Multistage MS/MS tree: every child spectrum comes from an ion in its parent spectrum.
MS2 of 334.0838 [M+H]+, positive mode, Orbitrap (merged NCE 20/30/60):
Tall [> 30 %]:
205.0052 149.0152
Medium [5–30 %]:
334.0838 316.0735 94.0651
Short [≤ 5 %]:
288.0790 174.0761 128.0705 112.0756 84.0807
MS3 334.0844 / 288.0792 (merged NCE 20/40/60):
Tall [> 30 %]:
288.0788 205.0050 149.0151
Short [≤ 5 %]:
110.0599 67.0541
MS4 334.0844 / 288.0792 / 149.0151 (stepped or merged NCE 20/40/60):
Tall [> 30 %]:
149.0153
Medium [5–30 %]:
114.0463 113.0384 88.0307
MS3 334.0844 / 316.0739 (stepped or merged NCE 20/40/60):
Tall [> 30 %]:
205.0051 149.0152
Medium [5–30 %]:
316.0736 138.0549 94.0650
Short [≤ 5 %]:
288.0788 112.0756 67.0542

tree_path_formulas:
C17H17ClNO4+, minus CH2O2 gives C16H15ClNO2+, minus C7H9NO2 gives C9H6Cl+
C17H17ClNO4+, minus H2O gives C17H15ClNO3+
Formula:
C17H16ClNO4
SMILES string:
O=C(O)C1CCCN(C(=O)c2ccc(-c3ccccc3Cl)o2)C1
